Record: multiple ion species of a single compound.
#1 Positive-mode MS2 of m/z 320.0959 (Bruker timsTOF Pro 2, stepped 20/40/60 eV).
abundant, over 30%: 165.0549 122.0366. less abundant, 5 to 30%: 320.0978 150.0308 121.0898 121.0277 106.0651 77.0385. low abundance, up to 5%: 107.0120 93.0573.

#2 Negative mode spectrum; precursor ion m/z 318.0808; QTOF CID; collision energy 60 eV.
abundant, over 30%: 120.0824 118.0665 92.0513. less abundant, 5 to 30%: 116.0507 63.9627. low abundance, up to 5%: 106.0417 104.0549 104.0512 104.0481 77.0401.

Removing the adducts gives 319.0886 from 320.0959 as [M+H]+; 319.0881 from 318.0808 as [M-H]-.
Candidate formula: C16H17NO4S. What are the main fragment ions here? from the [M+H]+ precursor, 122.0366 C7H6O2+; 121.0898 C8H11N+; 121.0277 C7H5O2+; 106.0651 C7H8N+; 77.0385 C6H5+. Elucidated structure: CCN(c1ccccc1)S(=O)(=O)c1cc(C(=O)O)ccc1C.
